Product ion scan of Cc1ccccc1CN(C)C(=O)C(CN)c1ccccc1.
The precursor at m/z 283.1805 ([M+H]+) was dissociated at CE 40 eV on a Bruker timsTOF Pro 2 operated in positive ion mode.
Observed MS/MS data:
**w (below 5%)** 120.082,91.055
**m (5-30%)** 103.055,79.056,77.040
**s (above 30% of base peak)** 105.071
